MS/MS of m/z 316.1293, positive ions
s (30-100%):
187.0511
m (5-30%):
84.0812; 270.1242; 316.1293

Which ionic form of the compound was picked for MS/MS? [M+H]+
What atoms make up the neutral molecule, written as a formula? C16H17N3O4
Main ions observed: 270.1242 C15H16N3O2+, 187.0511 C10H7N2O2+, 84.0812 C5H10N+
Any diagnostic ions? 84.0812 = tetrahydropyridinium (piperidine type)
Which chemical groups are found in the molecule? carboxylic acid; amide; benzene ring; piperidine
Output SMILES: Cc1nc(-c2cccc(C(=O)N3CCCCC3C(=O)O)c2)no1
Which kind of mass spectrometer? Bruker timsTOF Pro 2
Collision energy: 20 eV
CCS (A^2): 175.1
